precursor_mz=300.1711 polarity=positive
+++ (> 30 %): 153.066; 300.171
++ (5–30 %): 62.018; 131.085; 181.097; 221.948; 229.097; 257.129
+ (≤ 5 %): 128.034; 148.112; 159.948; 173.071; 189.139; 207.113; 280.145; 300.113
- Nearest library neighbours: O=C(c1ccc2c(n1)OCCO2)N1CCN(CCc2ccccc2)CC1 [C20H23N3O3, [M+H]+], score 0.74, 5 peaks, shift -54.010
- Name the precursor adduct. [M+H]+
- Theoretical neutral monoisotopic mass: 299.1634
- Which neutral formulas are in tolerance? C17H21N3O2 (+1.5 ppm), C12H24F3N3S (-1.6 ppm), C11H27Cl2N5 (-1.8 ppm), C14H25ClF3N (+3.5 ppm), C16H26ClNO2 (-4.6 ppm); 12 CHNOPSFCl formulas within 5 ppm
- Molecular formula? C17H21N3O2
- Which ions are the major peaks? 229.097 C13H13N2O2+; 181.097 C9H13N2O2+; 153.066 C7H9N2O2+
- Proposed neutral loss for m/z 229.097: C4H9N
- Unsaturation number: 9
- Assigned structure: O=C(c1coc(C)n1)N1CCN(c2ccccc2)CC1CC
- Instrument: Orbitrap ID-X
- CE: NCE 20
